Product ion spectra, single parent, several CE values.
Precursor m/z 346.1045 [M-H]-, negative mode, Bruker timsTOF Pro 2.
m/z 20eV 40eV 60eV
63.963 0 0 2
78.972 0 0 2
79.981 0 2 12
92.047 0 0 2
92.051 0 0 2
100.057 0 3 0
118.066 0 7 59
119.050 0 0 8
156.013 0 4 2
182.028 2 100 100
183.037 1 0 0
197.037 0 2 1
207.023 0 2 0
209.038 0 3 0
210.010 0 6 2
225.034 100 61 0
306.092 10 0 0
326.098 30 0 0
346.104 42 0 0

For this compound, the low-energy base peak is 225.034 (C9H9N2O3S-) and the high-energy base peak is 182.028 (C8H8NO2S-).
Question: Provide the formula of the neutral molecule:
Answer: C14H19F2N3O3S
Question: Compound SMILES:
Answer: CC(NC(=O)N1CCCC1C(F)F)c1cccc(S(N)(=O)=O)c1
